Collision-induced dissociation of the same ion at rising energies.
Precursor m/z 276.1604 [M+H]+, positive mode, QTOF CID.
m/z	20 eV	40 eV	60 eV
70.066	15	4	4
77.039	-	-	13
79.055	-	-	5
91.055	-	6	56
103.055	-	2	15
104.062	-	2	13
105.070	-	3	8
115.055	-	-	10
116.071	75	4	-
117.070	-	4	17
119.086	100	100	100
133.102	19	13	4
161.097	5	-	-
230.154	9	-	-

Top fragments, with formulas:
133.102 C10H13+; 119.086 C9H11+; 117.070 C9H9+; 116.071 C5H10NO2+; 115.055 C9H7+; 104.062 C8H8+; 103.055 C8H7+; 91.055 C7H7+
Formula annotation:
C16H21NO3
SMILES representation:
Cc1ccc(CCC(=O)NC2(C(=O)O)CCC2)c(C)c1
